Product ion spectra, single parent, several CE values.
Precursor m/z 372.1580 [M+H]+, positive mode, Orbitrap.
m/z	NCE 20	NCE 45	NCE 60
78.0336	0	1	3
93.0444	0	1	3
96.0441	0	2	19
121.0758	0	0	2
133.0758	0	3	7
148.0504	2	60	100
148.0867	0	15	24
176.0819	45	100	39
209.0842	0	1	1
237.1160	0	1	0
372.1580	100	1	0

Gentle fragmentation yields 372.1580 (C19H23ClN5O+) as the main ion, while stronger fragmentation makes 148.0504 (C7H6N3O+) the main ion.
Question: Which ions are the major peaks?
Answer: 176.0819 C9H10N3O+; 148.0867 C8H10N3+; 148.0504 C7H6N3O+
Question: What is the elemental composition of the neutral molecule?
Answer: C19H22ClN5O
Question: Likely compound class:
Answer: Piperazines
Question: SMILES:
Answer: O=c1n(CCCN2CCN(c3cccc(Cl)c3)CC2)nc2ccccn12
Question: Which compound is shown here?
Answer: trazodone
